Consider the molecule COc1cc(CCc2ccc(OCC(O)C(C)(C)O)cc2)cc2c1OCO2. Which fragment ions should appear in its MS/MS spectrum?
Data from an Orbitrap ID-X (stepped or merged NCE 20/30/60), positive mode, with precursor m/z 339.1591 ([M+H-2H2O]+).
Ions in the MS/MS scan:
(91.0540, 33)|(117.0697, 26)|(121.0645, 29)|(145.0648, 12)|(158.0724, 10)|(165.0547, 17)|(172.0883, 11)|(173.0964, 20)|(179.0706, 100)|(187.1121, 86)|(207.0655, 25)|(339.1611, 37)
